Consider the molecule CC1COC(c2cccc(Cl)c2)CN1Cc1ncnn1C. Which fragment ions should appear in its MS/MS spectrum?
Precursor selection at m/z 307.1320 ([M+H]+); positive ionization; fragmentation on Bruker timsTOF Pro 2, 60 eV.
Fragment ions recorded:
194.0739 : 156 "C11H13ClN+" | 178.0429 : 74 "C10H9ClN+" | 166.0429 : 59 "C9H9ClN+" | 164.0269 : 174 "C9H7ClN+" | 162.0237 : 73 "C10H7Cl+" | 158.0971 : 67 "C11H12N+" | 144.0814 : 235 "C10H10N+" | 142.0779 : 259 "C11H10+" | 141.0708 : 164 "C11H9+" | 139.0314 : 305 "C8H8Cl+" | 138.0235 : 153 "C8H7Cl+" | 137.0157 : 60 "C8H6Cl+" | 131.0731 : 437 "C9H9N+" | 130.0660 : 867 "C9H8N+" | 125.0160 : 999 "C7H6Cl+" | 117.0580 : 274 "C8H7N+" | 115.0552 : 91 "C9H7+" | 103.0546 : 952 "C8H7+" | 102.0468 : 106 "C8H6+" | 77.0394 : 269 "C6H5+"
CCS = 174.9
